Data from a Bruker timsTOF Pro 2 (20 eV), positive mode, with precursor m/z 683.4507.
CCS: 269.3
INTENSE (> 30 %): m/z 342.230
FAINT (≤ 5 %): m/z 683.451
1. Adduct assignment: [2M+H]+
2. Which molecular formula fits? C19H27N5O
3. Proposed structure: CCC1(N(C)C)CCN(C(=O)Cc2ccc(-n3cnnc3)cc2)CC1
4. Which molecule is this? 1-[4-(dimethylamino)-4-ethylpiperidin-1-yl]-2-[4-(4H-1,2,4-triazol-4-yl)phenyl]ethan-1-one
